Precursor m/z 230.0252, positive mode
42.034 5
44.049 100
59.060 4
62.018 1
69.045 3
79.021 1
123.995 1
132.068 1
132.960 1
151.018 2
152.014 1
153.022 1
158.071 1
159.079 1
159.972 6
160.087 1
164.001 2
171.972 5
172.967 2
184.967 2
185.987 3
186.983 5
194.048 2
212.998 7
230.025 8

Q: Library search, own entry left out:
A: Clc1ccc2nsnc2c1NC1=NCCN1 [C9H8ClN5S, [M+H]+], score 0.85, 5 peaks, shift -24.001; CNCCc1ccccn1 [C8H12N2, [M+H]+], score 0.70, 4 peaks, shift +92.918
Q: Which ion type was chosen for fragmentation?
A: [M+H]+
Q: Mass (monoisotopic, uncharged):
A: 229.0174
Q: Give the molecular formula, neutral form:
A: C9H9Cl2N3
Q: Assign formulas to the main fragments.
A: 212.998 C9H7Cl2N2+, 186.983 C7H5Cl2N2+, 159.972 C6H4Cl2N+, 44.049 C2H6N+, 42.034 C2H4N+
Q: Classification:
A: Benzene and substituted derivatives / Halobenzenes
Q: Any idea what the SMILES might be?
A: c1(Cl)cccc(Cl)c1NC1=NCCN1
Q: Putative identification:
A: clonidine
Q: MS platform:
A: Orbitrap ID-X
Q: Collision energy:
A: NCE 60
